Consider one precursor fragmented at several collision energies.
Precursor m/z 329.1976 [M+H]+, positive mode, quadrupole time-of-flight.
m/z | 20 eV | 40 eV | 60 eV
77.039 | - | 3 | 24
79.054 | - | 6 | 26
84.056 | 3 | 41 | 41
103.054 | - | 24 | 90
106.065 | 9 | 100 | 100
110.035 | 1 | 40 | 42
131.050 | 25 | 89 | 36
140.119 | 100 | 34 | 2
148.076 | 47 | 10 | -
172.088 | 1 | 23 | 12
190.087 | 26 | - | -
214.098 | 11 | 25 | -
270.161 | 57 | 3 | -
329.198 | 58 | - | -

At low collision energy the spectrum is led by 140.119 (C7H14N3+); at high energy, 106.065 (C7H8N+) takes over.
1. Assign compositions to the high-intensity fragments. 270.161 C16H20N3O+, 214.098 C12H12N3O+, 190.087 C11H12NO2+, 172.088 C10H10N3+, 148.076 C9H10NO+, 140.119 C7H14N3+, 131.050 C9H7O+, 110.035 C4H4N3O+
2. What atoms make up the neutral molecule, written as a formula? C18H24N4O2
3. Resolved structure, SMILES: CC(=O)NC(CC(=O)Nc1ccnn1CC(C)C)c1ccccc1
4. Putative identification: 3-acetamido-N-[1-(2-methylpropyl)-1H-pyrazol-5-yl]-3-phenylpropanamide
